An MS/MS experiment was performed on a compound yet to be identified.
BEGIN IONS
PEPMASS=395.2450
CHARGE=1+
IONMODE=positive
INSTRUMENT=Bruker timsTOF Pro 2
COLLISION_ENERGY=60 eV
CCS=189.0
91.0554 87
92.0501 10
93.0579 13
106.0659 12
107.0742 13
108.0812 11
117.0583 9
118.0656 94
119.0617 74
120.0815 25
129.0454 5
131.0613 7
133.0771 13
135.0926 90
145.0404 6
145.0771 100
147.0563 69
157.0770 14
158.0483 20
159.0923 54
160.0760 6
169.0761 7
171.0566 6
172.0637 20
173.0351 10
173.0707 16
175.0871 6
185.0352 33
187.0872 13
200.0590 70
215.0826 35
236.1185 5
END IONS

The [M+H]+ assignment implies a neutral mass of 395.2450 - 1.0073 = 394.2377 Da.
46 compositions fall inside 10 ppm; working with C23H30N4O2 (+2.1 ppm; RDBE 11).
Major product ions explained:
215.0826 C12H11N2O2+, loss of C11H20N2
200.0590 C11H8N2O2+, loss of C12H23N2
159.0923 C10H11N2+, loss of C13H20N2O2
147.0563 C8H7N2O+, loss of C15H24N2O
145.0771 C9H9N2+, loss of C14H22N2O2
135.0926 C8H11N2+, loss of C15H20N2O2
119.0617 C7H7N2+, loss of C16H24N2O2
118.0656 C8H8N+, loss of C15H23N3O2
91.0554 C7H7+, loss of C16H24N4O2; benzyl/tropylium
Putative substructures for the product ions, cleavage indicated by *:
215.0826 *CC(=O)N1c2ccccc2NC(=O)CC1C
200.0590 *CC(=O)N1c2ccccc2NC(=O)CC1*
118.0656 *CNc1ccccc1C*
91.0554 *Cc1ccccc1*
The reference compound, CCN(CC)Cc1ccccc1NCC(=O)N1c2ccccc2NC(=O)CC1C, has the formula C23H30N4O2.
